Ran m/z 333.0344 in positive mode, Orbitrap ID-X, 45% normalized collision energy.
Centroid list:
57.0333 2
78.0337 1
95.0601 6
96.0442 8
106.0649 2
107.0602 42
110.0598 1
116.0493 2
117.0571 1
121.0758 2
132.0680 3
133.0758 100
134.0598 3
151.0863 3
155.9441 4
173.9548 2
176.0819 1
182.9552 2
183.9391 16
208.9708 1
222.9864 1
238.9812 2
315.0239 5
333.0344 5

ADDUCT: [M+H]+
FORMULA: C14H13BrN4O
SMILES: O=C(NC1CN(c2ccccn2)C1)c1cncc(Br)c1
